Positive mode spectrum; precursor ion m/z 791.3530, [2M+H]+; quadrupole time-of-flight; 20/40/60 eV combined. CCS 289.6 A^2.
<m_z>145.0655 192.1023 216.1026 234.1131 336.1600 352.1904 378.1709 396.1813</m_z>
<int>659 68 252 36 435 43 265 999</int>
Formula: C23H25NO5
Fragments: 396.1813 C23H26NO5+; 336.1600 C21H22NO3+; 145.0655 C10H9O+
Smiles: COc1cc2c(cc1OC)C(CC(=O)O)N(C(=O)c1ccc3c(c1)CCC3)CC2
